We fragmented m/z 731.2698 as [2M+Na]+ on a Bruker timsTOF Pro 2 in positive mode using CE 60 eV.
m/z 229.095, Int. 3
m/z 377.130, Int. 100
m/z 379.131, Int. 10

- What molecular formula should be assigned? C20H22N2O2S
- Output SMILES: CC(=O)NC(CC(=O)NC1CCSc2ccccc21)c1ccccc1
